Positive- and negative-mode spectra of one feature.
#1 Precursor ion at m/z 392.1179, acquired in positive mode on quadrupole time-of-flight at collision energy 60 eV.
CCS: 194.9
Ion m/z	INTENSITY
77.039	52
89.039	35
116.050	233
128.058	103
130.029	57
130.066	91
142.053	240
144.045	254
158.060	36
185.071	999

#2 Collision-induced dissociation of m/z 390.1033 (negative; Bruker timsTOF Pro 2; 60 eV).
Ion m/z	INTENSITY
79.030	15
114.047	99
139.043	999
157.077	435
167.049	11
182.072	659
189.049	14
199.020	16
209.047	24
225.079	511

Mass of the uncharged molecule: 391.1106 from 392.1179 as [M+H]+; 391.1106 from 390.1033 as [M-H]-.
Question: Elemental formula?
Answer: C20H17N5O2S
Question: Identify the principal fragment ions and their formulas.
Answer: from the [M+H]+ precursor, 185.071 C11H9N2O+, 142.053 C9H6N2+, 89.039 C7H5+, 77.039 C6H5+
Question: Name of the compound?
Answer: N-[3-(4-methoxyphenyl)-1,2,4-thiadiazol-5-yl]-1-methyl-3-phenyl-1H-pyrazole-4-carboxamide
Question: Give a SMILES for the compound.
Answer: COc1ccc(-c2nsc(NC(=O)c3cn(C)nc3-c3ccccc3)n2)cc1
